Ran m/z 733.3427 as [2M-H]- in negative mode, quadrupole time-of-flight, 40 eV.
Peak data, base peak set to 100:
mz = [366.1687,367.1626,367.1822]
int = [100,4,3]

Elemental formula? C18H21N7O2
Degree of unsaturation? 12
